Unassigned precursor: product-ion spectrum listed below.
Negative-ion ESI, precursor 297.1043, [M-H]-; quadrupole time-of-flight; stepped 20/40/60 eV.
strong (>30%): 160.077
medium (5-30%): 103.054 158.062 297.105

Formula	C17H15FN2O2
Smiles	CN1CC(C(=O)Nc2ccc(F)cc2)c2ccccc2C1=O
